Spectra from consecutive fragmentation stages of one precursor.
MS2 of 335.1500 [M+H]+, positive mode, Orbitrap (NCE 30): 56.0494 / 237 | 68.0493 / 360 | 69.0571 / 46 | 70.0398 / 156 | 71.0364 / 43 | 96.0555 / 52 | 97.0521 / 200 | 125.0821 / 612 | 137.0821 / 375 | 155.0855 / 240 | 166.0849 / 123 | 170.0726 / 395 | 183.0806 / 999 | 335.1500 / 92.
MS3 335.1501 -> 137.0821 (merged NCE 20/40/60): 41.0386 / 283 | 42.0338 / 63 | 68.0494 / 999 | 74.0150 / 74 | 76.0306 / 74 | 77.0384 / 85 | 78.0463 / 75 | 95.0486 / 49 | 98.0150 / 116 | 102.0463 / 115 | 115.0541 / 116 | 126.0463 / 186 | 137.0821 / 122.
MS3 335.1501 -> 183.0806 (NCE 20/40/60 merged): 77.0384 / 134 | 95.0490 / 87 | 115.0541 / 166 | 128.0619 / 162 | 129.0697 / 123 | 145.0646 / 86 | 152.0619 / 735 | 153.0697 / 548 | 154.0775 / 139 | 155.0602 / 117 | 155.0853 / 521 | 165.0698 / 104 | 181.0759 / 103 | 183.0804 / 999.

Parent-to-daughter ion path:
C19H19N4O2+ -(C13H10O2)-> C6H9N4+
C19H19N4O2+ -(C6H8N4O)-> C13H11O+
{"formula": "C19H18N4O2", "smiles": "O=C(COc1ccc(-c2ccccc2)cc1)N1CC(n2nccn2)C1", "name": "2-{[1,1'-biphenyl]-4-yloxy}-1-[3-(2H-1,2,3-triazol-2-yl)azetidin-1-yl]ethan-1-one"}
